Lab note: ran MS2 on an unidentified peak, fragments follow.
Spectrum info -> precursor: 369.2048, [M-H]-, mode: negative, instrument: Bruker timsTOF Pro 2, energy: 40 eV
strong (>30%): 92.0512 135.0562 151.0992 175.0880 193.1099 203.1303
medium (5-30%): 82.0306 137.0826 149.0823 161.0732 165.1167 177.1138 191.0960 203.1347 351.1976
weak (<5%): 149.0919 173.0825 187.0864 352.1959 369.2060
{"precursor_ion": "C19H25N6O2-", "formula": "C19H26N6O2", "smiles": "CCN(C)c1cc(N2CC(O)CC2CNC(=O)c2ccnc(C)c2)ncn1"}
